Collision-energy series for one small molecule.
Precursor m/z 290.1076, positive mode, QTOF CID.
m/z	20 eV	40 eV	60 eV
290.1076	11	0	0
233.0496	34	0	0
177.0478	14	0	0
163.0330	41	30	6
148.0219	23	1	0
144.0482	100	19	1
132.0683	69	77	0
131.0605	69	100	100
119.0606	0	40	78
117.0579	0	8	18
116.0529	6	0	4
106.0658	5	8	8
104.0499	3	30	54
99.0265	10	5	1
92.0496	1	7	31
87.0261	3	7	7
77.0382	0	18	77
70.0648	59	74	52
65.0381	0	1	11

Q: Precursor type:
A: [M+H]+
Q: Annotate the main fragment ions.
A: 233.0496 C10H9N4OS+, 144.0482 C6H10NOS+, 77.0382 C6H5+, 70.0648 C4H8N+
Q: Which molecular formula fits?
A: C13H15N5OS
Q: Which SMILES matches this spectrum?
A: O=C(CSCc1nnnn1-c1ccccc1)NC1CC1
